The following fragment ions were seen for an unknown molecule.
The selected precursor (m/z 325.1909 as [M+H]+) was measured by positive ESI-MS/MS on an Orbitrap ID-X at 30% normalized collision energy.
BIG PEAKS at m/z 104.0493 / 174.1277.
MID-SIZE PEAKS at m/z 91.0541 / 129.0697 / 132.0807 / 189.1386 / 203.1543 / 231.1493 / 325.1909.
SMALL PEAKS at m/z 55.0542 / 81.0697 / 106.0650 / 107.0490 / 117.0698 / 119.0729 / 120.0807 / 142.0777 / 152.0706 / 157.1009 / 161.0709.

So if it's [M+H]+, the molecule itself is 325.1909 - 1.0073 = 324.1836 Da.
13 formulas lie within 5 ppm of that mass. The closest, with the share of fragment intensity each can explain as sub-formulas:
C20H24N2O2 -0.5 ppm, 100%
C15H25ClN6 +2.2 ppm, 96%
C17H25FN2O3 -4.0 ppm, 100%
C13H21FN8O +4.3 ppm, 99%
Candidate C20H24N2O2 preferred (-0.5 ppm, RDBE 10); candidates such as C17H25FN2O3 achieve the same coverage only with more heteroatom kinds.
Main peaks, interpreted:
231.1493 C14H19N2O+, loss of C6H6O
203.1543 C13H19N2+, loss of C7H6O2
174.1277 C12H16N+, loss of C8H9NO2
132.0807 C9H10N+, loss of C11H15NO2
104.0493 C7H6N+, loss of C13H19NO2
Proposed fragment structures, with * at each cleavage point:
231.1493 *CC(=O)NN=C(CCCCC)c1ccccc1
174.1277 *N=C(CCCCC)c1ccccc1
132.0807 *CCC(=N*)c1ccccc1
104.0493 *N=C(*)c1ccccc1
Thus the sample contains 2-PHENOXY-N'-[(1Z)-1-PHENYLHEXYLIDENE]ACETOHYDRAZIDE (C20H24N2O2), drawn as CCCCCC(=NNC(=O)COc1ccccc1)c1ccccc1.
